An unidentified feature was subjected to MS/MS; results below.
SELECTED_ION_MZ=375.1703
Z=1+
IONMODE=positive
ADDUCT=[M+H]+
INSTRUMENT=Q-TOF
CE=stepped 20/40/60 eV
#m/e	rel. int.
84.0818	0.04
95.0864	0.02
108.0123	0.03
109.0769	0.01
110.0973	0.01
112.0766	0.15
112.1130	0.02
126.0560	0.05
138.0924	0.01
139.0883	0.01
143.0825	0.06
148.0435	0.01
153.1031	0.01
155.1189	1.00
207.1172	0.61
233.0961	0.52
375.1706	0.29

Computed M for [M+H]+: 375.1703 - 1.0073 = 374.1630
formula_candidates=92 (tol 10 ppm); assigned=C15H26N4O5S; error=+1.7 ppm; rdbe=5
Here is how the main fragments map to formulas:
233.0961 C9H17N2O3S+, loss of C6H10N2O2
207.1172 C8H19N2O2S+, loss of C7H8N2O3
155.1189 C8H15N2O+, loss of C7H12N2O4S
143.0825 C6H11N2O2+, loss of C9H16N2O3S
126.0560 C6H8NO2+, loss of C9H19N3O3S
112.0766 C6H10NO+, loss of C9H17N3O4S
84.0818 C5H10N+, loss of C10H17N3O5S; tetrahydropyridinium (piperidine type)
Product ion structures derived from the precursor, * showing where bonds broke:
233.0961 *C(=O)N1CCCCC1CCNS(C)(=O)=O
207.1172 *N1CCCCC1CCNS(C)(=O)=O
143.0825 *NCCN1C(=O)CCC1=O
126.0560 *CCN1C(=O)CCC1=O
Final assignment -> N-[2-(2,5-dioxopyrrolidin-1-yl)ethyl]-2-(2-methanesulfonamidoethyl)piperidine-1-carboxamide, C15H26N4O5S, CS(=O)(=O)NCCC1CCCCN1C(=O)NCCN1C(=O)CCC1=O
